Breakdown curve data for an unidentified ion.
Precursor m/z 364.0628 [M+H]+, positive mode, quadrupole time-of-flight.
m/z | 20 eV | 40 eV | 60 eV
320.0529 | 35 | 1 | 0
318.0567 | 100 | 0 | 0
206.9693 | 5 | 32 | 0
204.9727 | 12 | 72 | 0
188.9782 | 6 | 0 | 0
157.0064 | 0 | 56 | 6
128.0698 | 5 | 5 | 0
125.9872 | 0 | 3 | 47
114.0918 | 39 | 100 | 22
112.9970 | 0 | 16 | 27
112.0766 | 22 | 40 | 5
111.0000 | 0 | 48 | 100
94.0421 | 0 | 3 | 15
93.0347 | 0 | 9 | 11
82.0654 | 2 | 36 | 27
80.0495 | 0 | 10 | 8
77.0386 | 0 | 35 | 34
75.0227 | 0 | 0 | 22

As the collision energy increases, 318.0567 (C13H17ClNO4S+) gives way to 111.0000 (C6H4Cl+) as the dominant ion.
FRAGMENTS: 318.0567 C13H17ClNO4S+; 204.9727 C7H6ClO3S+; 114.0918 C6H12NO+; 112.0766 C6H10NO+; 111.0000 C6H4Cl+; 93.0347 C6H5O+; 82.0654 C5H8N+; 77.0386 C6H5+
FORMULA: C14H18ClNO6S
SMILES: COCC1(C(=O)O)CCCN1S(=O)(=O)c1ccc(Cl)cc1OC
